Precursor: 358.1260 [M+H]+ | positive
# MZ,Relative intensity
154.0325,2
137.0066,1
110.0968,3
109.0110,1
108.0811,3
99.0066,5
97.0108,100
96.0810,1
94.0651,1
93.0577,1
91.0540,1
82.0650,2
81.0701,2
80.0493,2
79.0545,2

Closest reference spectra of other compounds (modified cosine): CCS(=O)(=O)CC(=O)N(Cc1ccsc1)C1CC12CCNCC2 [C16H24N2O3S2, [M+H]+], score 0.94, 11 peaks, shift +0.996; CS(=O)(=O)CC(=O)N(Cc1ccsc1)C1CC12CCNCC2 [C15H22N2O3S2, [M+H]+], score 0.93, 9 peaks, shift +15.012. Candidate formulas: C15H23N3O3S2 (+1.8 ppm), C13H25FNO5PS (+3.4 ppm), C11H20F5NO6 (-6.6 ppm), C19H19NO6 (-7.0 ppm); 80 CHNOPSFCl formulas within 10 ppm. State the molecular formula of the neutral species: C15H23N3O3S2. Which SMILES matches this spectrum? CNS(=O)(=O)CC(=O)N(Cc1ccsc1)C1CC12CCNCC2. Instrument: Bruker timsTOF Pro 2. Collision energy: 60 eV. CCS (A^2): 178.1.
